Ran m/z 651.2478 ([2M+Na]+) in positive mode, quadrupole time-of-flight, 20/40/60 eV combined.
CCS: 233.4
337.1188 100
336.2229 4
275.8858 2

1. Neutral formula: C14H22N2O4S
